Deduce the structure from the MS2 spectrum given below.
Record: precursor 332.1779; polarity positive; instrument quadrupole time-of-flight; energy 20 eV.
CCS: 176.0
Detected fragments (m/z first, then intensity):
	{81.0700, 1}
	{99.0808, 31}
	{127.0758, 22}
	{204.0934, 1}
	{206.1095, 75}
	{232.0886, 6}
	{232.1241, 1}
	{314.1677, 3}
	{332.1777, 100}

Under [M+H]+, neutral M equals 332.1779 - 1.0073 = 331.1706 Da.
Elemental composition C18H22FN3O2 (+3.1 ppm, RDBE 9), picked from 36 formulas within 10 ppm.
Peak-by-peak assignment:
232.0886 C12H11FN3O+, loss of C6H12O
206.1095 C11H13FN3+, loss of C7H10O2
127.0758 C7H11O2+, loss of C11H12FN3
99.0808 C6H11O+, loss of C12H12FN3O
For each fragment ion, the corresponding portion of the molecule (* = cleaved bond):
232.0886 *C(=O)N1CCN(c2cccc(F)c2C#N)CC1
206.1095 *N1CCN(c2cccc(F)c2C#N)CC1
127.0758 *C(=O)C1CCCOC1C
99.0808 *C1CCCOC1C
Final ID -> CC1OCCCC1C(=O)N1CCN(c2cccc(F)c2C#N)CC1 | C18H22FN3O2
